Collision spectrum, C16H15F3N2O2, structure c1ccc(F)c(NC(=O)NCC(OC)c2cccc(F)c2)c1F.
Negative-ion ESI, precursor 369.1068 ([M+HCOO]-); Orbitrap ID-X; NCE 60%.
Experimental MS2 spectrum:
strong, over 30% at m/z 128.0309.
medium, 5 to 30% at m/z 44.9976,136.0560.
weak, up to 5% at m/z 41.9980,151.0303.
